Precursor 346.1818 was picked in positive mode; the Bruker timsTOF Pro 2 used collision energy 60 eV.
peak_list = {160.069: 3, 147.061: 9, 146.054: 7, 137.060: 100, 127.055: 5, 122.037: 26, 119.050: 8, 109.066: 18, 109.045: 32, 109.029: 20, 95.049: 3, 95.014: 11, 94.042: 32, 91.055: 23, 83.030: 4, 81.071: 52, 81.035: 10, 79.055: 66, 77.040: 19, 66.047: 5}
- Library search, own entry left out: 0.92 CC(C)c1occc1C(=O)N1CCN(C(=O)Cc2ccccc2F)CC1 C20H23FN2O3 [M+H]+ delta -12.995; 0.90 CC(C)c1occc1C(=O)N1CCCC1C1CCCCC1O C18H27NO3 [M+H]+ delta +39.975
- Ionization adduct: [M+H]+
- Which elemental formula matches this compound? C20H24FNO3
- Substructure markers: 109.045 = fluorobenzyl
- Ring/double-bond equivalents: 9
- Substructures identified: amide, alcohol, benzene ring, pyrrolidine, furan, aryl fluoride
- Structural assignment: c1(C(=O)N2CCC(CO)(Cc3ccc(F)cc3)C2)ccoc1C(C)C
